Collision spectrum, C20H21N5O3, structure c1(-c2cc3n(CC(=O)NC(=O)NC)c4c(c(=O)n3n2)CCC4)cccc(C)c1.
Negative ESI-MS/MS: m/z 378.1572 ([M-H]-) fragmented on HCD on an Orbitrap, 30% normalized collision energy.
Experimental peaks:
peaks = {
    41.998: (100, "CNO-"),
    264.113: (23, "C16H14N3O-"),
    276.114: (2, "C17H14N3O-"),
    278.129: (12, "C17H16N3O-"),
    303.125: (3, "C18H15N4O-"),
    304.108: (36, "C18H14N3O2-"),
    321.135: (7, "C18H17N4O2-")
}
